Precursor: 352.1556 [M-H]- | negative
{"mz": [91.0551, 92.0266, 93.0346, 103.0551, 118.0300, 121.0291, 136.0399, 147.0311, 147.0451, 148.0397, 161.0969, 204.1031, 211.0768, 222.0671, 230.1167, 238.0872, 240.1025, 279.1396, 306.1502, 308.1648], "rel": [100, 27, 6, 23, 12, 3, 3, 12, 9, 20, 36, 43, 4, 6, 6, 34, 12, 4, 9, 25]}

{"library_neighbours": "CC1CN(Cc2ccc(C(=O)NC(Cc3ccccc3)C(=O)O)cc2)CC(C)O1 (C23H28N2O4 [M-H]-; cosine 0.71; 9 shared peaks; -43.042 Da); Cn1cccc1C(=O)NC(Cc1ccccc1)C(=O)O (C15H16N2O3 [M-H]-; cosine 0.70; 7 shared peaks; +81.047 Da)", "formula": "C21H23NO4", "fragments": "204.1031 C12H14NO2-, 161.0969 C11H13O-, 91.0551 C7H7-", "groups": "carboxylic acid; amide; benzene ring", "smiles": "C(c1ccccc1)C(NC(=O)c1cccc(OC2CCCC2)c1)C(=O)O", "instrument": "Bruker timsTOF Pro 2", "collision_energy": "40 eV", "ccs": "190.5"}
